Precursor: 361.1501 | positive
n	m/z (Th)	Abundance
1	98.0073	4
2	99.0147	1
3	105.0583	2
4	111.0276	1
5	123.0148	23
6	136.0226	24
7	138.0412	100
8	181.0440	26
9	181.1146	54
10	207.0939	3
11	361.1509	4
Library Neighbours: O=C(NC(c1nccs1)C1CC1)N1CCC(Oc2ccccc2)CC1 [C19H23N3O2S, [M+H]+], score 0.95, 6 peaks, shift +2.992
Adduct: [M+H]+
Candidate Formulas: C18H21FN4OS (+2.3 ppm), C12H23F3N4O3S (-4.1 ppm), C18H18F2N4O2 (+8.4 ppm), C20H24O4S (+9.1 ppm); 84 CHNOPSFCl formulas within 10 ppm
Formula: C18H21FN4OS
Precursor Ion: C18H22FN4OS+
Fragments: 181.1146 C10H14FN2+
Groups: aniline nitrogen, urea, benzene ring, piperazine, thiazole, aryl fluoride
Smiles: O=C(NC(c1nccs1)C1CC1)N1CCN(c2ccccc2F)CC1
Instrument: Bruker timsTOF Pro 2
Collision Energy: stepped 20/40/60 eV
Ccs: 188.2
